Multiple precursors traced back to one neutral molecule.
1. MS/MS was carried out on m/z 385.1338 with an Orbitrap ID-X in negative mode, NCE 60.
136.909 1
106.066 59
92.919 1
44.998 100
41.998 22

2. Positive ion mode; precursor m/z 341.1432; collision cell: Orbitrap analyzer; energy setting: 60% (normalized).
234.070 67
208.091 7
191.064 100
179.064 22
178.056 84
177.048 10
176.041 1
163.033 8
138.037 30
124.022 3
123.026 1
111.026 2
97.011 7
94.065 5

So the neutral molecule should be 340.1356 from 385.1338 as [M+HCOO]-, 340.1359 from 341.1432 as [M+H]+.
1. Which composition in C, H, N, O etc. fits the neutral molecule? C18H20N4OS
2. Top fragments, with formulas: from the [M+H]+ precursor, 234.070 C11H12N3OS+, 191.064 C10H11N2S+, 179.064 C9H11N2S+, 178.056 C9H10N2S+, 177.048 C9H9N2S+
3. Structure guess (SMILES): c1ccc(NC(=O)NCCc2nc(-c3cccs3)cn2C)c(C)c1
